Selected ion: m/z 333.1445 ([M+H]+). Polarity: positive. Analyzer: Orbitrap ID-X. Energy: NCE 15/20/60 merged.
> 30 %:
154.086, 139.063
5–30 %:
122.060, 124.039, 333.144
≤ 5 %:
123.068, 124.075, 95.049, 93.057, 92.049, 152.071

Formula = C17H20N2O5
Name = 1,3-bis(2,4-dimethoxyphenyl)urea
Smiles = COc1ccc(NC(=O)Nc2ccc(OC)cc2OC)c(OC)c1
